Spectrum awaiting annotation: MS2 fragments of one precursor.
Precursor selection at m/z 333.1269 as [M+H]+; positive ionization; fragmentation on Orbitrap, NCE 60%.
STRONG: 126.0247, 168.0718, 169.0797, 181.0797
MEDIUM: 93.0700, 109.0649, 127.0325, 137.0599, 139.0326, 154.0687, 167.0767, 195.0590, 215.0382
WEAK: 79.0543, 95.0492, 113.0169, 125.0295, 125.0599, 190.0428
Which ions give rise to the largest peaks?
169.0797 C8H13N2S+, 168.0718 C8H12N2S+, 126.0247 C5H6N2S+
The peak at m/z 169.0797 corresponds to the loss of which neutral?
C9H8O3
Write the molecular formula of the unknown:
C17H20N2O3S
Anyone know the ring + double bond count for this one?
9
What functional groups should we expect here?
amide, methoxy, benzene ring, thiazole
What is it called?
2-(4-methoxyphenoxy)-N-(6-methyl-4,5,6,7-tetrahydro-1,3-benzothiazol-2-yl)acetamide
Structure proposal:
COc1ccc(OCC(=O)Nc2nc3c(s2)CC(C)CC3)cc1
